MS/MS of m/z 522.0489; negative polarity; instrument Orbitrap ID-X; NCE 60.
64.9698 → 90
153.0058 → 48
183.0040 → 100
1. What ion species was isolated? [M+HCOO]-
2. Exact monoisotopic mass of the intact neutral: 477.0510
3. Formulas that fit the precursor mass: C19H16ClN5O6S (-0.6 ppm), C24H15NO8S (-2.4 ppm), C16H23Cl2FNO8P (-3.2 ppm); 220 CHNOPSFCl formulas within 5 ppm
4. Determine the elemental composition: C19H16ClN5O6S
5. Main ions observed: 64.9698 HO2S-
6. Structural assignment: O=[N+]([O-])c1ccc(S(=O)(=O)N2CCN(c3ccnc4cc(Cl)ccc34)CC2)c([N+](=O)[O-])c1
7. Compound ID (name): VR23
